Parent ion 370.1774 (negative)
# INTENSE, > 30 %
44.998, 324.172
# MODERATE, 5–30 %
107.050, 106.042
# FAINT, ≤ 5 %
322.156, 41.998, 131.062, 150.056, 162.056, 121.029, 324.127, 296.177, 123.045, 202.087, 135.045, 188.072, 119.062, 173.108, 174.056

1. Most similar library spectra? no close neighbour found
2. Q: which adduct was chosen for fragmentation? [M+HCOO]-
3. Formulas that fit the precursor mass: C10H25FN7O2P (+0.2 ppm), C19H23N3O2 (+0.5 ppm), C11H27N5O4S (+2.5 ppm); 13 CHNOPSFCl formulas within 5 ppm
4. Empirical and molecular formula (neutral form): C19H23N3O2
5. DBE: 10
6. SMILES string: Cc1ccc(O)cc1C(=O)N1CCCC2c3ncn(C)c3CCC21
7. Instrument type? Orbitrap ID-X, MSn scans merged into one pseudo-MS2
8. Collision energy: NCE 15/20/40/60 merged
